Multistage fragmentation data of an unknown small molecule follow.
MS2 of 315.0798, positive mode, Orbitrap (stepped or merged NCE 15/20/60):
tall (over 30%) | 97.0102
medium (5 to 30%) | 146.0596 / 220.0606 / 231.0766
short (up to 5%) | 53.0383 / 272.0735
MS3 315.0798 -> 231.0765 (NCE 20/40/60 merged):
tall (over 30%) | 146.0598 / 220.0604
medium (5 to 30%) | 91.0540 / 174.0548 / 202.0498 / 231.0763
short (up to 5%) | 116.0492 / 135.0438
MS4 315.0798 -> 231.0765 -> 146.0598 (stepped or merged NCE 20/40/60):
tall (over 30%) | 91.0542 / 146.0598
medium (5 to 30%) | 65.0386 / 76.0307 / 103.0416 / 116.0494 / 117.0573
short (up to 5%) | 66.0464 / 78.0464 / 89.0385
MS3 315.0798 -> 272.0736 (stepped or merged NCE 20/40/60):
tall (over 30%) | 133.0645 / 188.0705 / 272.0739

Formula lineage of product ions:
C16H15N2O3S+ -(C4H4S)-> C12H11N2O3+ -(C3H3NO2)-> C9H8NO+
C16H15N2O3S+ -(CHNO)-> C15H14NO2S+
- Which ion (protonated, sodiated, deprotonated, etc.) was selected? [M+H]+
- Candidate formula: C16H14N2O3S
- Suggested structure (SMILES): COc1ccc(-c2cnc(C(=O)NCc3cccs3)o2)cc1
